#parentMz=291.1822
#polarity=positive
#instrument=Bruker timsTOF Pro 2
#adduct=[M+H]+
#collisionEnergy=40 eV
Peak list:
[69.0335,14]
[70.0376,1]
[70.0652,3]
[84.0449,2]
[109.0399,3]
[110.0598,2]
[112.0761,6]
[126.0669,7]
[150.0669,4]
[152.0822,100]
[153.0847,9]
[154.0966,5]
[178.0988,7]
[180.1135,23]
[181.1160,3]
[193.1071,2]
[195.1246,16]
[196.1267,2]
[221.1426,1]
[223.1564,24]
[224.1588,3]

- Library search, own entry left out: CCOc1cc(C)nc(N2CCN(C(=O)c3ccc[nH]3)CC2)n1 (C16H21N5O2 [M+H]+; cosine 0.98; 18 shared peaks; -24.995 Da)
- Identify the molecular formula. C15H22N4O2
- Exercise: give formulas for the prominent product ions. 223.1564 C11H19N4O+, 180.1135 C9H14N3O+, 152.0822 C7H10N3O+
- Which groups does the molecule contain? amide, piperazine, pyrimidine
- Give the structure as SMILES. C1(C(=O)N2CCN(c3nc(C)cc(OCC)n3)CC2)CC1
